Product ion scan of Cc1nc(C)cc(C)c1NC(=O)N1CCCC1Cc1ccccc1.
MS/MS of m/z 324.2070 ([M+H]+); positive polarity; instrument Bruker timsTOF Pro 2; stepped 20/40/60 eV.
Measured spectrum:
91.055 = 21, 94.066 = 25, 135.092 = 106, 162.128 = 75, 163.087 = 1000, 324.208 = 197
Ion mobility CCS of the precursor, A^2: 178.7
